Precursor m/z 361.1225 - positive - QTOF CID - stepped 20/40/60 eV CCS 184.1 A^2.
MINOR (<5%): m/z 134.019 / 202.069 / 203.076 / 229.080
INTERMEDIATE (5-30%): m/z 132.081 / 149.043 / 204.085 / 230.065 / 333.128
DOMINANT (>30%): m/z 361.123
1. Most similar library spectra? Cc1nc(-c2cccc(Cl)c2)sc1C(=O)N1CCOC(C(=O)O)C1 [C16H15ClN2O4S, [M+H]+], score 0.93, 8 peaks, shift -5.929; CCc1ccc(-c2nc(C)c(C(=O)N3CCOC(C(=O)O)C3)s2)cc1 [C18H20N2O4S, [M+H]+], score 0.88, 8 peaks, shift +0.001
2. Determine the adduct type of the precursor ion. [M+H]+
3. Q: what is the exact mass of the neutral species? 360.1144
4. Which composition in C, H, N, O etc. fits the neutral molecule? C18H20N2O4S
5. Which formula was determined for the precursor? C18H21N2O4S+
6. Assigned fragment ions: 333.128 C17H21N2O3S+; 230.065 C13H12NOS+; 204.085 C12H14NS+; 202.069 C12H12NS+
7. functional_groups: carboxylic acid; amide; benzene ring; morpholine; thiazole
8. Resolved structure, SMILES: Cc1ccc(-c2nc(C)c(C(=O)N3CCOC(C(=O)O)C3)s2)c(C)c1
9. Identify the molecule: 4-[2-(2,4-dimethylphenyl)-4-methyl-1,3-thiazole-5-carbonyl]morpholine-2-carboxylic acid
